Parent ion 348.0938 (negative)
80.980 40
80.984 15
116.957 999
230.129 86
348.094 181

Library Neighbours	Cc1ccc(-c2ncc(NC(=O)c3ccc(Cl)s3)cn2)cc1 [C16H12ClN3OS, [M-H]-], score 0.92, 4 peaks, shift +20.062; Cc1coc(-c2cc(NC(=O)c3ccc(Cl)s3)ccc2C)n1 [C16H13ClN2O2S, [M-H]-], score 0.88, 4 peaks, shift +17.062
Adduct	[M-H]-
Formula	C17H20ClN3OS
Smiles	CC(c1ccncc1)N1CCC(NC(=O)c2ccc(Cl)s2)CC1
Instrument	Bruker timsTOF Pro 2
Collision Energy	20 eV
Ccs	189.6
